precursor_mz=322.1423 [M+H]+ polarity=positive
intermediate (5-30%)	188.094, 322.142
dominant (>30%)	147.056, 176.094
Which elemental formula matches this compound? C16H15N7O
Fragment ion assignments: 188.094 C9H10N5+, 176.094 C8H10N5+, 147.056 C8H7N2O+
The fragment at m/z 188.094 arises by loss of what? C7H6N2O
Annotation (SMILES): c12ncnc(NCc3ccc4[nH]c(=O)[nH]c4c3)c1ncn2C1CC1
Which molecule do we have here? 5-{[(9-cyclopropyl-9H-purin-6-yl)amino]methyl}-2,3-dihydro-1H-1,3-benzodiazol-2-one
Which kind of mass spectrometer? Bruker timsTOF Pro 2
Which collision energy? 20 eV
